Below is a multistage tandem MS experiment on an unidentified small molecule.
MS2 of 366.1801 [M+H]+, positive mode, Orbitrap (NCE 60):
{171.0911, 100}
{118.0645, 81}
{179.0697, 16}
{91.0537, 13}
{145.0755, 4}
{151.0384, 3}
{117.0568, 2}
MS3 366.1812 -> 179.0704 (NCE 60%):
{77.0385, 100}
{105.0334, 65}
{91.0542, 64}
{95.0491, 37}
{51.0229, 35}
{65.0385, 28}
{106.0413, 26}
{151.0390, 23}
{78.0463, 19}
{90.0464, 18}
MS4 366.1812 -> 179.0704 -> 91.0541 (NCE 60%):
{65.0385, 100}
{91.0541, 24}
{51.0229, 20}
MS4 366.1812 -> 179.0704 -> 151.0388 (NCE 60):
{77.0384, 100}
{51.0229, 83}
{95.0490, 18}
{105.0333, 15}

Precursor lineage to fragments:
C21H24N3O3+ -(C11H13N3)-> C10H11O3+ -(C3H4O3)-> C7H7+
C21H24N3O3+ -(C11H13N3)-> C10H11O3+ -(C2H4)-> C8H7O3+
Q: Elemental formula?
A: C21H23N3O3
Q: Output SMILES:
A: COC(=O)c1cc(CNC(C)c2ncc(-c3ccccc3)[nH]2)ccc1OC
